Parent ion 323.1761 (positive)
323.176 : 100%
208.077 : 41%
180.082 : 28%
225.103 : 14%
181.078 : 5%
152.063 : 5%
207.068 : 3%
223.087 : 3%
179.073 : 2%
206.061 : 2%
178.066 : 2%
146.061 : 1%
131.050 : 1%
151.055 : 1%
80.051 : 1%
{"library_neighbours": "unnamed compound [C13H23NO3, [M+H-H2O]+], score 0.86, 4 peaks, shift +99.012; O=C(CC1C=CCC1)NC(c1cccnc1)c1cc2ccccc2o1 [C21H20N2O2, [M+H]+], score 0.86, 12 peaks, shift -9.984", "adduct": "[M+H]+", "formula": "C20H22N2O2", "name": "N-[(1-benzofuran-2-yl)(pyridin-3-yl)methyl]-2-ethylbutanamide", "smiles": "CCC(CC)C(=O)NC(c1cccnc1)c1cc2ccccc2o1", "instrument": "Bruker timsTOF Pro 2", "collision_energy": "stepped 20/40/60 eV", "ccs": "187.7"}
